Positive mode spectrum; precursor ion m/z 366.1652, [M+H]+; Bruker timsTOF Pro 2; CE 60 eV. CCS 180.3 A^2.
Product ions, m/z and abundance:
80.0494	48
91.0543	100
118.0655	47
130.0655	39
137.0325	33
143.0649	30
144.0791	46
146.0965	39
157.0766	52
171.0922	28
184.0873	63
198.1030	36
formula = C16H18F3N7
name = 5-ethyl-1-(2-methylphenyl)-N-{[1-(2,2,2-trifluoroethyl)-1H-1,2,3,4-tetrazol-5-yl]methyl}-1H-pyrazol-4-amine
smiles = CCc1c(NCc2nnnn2CC(F)(F)F)cnn1-c1ccccc1C
